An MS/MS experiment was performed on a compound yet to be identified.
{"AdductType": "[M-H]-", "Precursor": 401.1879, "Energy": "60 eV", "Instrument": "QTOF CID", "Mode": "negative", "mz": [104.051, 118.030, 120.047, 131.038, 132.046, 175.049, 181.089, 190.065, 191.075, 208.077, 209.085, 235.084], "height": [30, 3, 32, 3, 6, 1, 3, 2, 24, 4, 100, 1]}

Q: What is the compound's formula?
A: C25H26N2O3
Q: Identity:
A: 3-benzamido-4-methyl-N-{[4-(propan-2-yloxy)phenyl]methyl}benzamide
Q: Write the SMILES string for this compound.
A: Cc1ccc(C(=O)NCc2ccc(OC(C)C)cc2)cc1NC(=O)c1ccccc1
